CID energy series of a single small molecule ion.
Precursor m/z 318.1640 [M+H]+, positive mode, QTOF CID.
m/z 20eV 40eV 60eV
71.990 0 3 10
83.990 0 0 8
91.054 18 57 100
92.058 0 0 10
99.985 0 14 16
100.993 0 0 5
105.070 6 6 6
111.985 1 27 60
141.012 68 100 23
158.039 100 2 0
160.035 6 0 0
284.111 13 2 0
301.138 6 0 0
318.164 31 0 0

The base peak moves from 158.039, C5H8N3OS+, at the lowest energy to 91.054, C7H7+, at the highest.
1. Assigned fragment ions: 284.111 C17H18NOS+, 158.039 C5H8N3OS+, 141.012 C5H5N2OS+, 111.985 C4H2NOS+, 91.054 C7H7+
2. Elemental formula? C17H23N3OS
3. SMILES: c1ccc(CCC(CCC)NC(=O)c2csc(CN)n2)cc1
